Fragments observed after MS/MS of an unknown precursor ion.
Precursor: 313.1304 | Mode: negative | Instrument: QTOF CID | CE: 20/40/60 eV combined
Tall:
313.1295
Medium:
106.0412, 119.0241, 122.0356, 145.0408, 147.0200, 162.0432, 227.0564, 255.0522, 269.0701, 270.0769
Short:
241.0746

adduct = [M-H]-
neutral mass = 314.1379
precursor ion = C16H17N4O3-
fragments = 270.0769 C13H10N4O3-; 269.0701 C13H9N4O3-; 255.0522 C12H7N4O3-; 241.0746 C12H9N4O2-; 227.0564 C11H7N4O2-; 162.0432 C8H6N2O2-; 145.0408 C8H5N2O-
formula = C16H18N4O3
name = 3-(3-methoxy-4-propoxyphenyl)-5-(5-methyl-1H-pyrazol-3-yl)-1,2,4-oxadiazole
smiles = c1(C)cc(-c2nc(-c3ccc(OCCC)c(OC)c3)no2)n[nH]1
